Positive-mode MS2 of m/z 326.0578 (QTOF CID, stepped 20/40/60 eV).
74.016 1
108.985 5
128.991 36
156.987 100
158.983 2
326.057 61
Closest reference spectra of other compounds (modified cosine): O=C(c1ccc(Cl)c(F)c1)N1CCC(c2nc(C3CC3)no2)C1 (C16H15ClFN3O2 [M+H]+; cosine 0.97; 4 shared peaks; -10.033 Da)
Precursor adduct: [M+H]+
Molecule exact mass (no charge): 325.0493
Candidate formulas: C16H14ClF2NS (+0.5 ppm), C13H12ClF4NO2 (+3.9 ppm), C7H7F4N9S (+7.4 ppm); 85 CHNOPSFCl formulas within 10 ppm
Formula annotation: C13H12ClF4NO2
Interpret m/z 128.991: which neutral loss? C7H10F3NO2
Write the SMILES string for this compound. C1CC(O)(C(F)(F)F)CCN1C(=O)c1ccc(F)c(Cl)c1
